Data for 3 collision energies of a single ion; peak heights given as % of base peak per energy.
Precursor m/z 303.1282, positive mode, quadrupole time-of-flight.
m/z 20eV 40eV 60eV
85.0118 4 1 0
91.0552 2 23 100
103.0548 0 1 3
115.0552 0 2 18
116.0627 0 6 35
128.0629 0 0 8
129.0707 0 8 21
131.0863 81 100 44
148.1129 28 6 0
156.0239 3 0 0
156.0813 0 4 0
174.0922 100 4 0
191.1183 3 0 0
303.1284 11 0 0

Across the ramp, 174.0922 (C11H12NO+) is the base peak at the low end and 91.0552 (C7H7+) at the high end.
Question: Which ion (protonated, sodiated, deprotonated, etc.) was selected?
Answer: [M+H]+
Question: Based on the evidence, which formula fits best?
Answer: C15H18N4OS
Question: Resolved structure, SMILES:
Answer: C1c2ccccc2CC(C)N1C(=O)NC(C)c1csnn1
